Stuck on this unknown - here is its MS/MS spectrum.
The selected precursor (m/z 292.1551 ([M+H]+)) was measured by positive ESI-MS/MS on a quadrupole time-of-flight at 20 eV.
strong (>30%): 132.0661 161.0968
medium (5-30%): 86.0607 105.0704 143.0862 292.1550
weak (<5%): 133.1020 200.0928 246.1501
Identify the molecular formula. C16H21NO4. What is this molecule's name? 4-[4-(4-methylphenyl)butanoyl]morpholine-2-carboxylic acid. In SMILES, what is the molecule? Cc1ccc(CCCC(=O)N2CCOC(C(=O)O)C2)cc1.
